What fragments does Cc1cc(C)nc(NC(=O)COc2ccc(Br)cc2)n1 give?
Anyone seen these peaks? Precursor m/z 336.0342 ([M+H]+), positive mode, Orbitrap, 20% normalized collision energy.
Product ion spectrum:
mz_array <- c(123.0790, 124.0868, 136.0869, 164.0818, 165.0896, 184.9597, 318.0231, 336.0339)
intensity_array <- c(15, 35, 5, 85, 100, 3, 2, 92)
